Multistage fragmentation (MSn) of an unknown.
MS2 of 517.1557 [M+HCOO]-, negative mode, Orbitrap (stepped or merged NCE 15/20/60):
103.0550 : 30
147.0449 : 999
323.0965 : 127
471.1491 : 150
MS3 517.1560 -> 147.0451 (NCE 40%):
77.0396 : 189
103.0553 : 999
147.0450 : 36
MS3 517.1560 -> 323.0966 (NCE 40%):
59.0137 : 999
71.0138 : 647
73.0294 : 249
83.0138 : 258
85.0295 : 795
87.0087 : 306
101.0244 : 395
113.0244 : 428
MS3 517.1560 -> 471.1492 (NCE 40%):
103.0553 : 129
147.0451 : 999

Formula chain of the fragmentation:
C22H29O14- -(C13H22O12)-> C9H7O2-
C22H29O14- -(C10H10O4)-> C12H19O10-
C22H29O14- -(CH2O2)-> C21H27O12-
- Which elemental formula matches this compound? C21H28O12
- Chemical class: Cinnamic acids and derivatives / Cinnamic acid esters
- Inferred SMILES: O=C(C=Cc1ccccc1)OC1C(CO)OC(CO)(OC2OC(CO)C(O)C(O)C2O)C1O
